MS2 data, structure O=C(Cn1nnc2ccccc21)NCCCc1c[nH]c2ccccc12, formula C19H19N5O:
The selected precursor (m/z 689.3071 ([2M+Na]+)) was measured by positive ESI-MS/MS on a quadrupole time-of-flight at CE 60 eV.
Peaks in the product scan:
**weak (up to 5%)** 95.034 194.107
**medium (5 to 30%)** 128.048 156.047 212.080
**strong (over 30%)** 356.149 [C19H19N5NaO+]
Collision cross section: 254.7
